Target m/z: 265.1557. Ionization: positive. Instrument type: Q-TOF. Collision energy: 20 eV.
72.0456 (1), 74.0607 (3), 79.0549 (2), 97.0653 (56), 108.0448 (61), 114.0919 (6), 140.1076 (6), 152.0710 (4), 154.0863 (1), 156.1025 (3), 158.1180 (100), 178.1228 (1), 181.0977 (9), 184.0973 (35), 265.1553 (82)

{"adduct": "[M+H]+", "formula": "C14H20N2O3", "fragments": "184.0973 C9H14NO3+, 181.0977 C9H13N2O2+, 158.1180 C8H16NO2+, 108.0448 C6H6NO+, 97.0653 C6H9O+", "smiles": "c1cc(C)c(C(=O)N2CCOC3(CCCOC3)C2)[nH]1"}
